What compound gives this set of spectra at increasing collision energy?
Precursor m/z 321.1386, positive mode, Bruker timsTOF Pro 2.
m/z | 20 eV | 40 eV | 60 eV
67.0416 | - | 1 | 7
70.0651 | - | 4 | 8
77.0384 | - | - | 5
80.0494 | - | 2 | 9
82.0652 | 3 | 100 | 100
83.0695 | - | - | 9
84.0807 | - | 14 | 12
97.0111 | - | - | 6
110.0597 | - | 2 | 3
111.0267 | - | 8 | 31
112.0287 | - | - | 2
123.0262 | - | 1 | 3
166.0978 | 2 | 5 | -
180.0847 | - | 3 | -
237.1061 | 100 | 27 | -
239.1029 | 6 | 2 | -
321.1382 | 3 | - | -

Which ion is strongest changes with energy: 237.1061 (C12H17N2OS+) at the low end, 82.0652 (C5H8N+) at the high end.
ADDUCT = [M+H]+
FRAGMENTS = 237.1061 C12H17N2OS+; 111.0267 C6H7S+; 84.0807 C5H10N+; 82.0652 C5H8N+
FORMULA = C15H20N4O2S
SMILES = Cc1nc(C2CCCN2CC(=O)NCCc2ccsc2)no1
NAME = 2-[2-(5-methyl-1,2,4-oxadiazol-3-yl)pyrrolidin-1-yl]-N-[2-(thiophen-3-yl)ethyl]acetamide
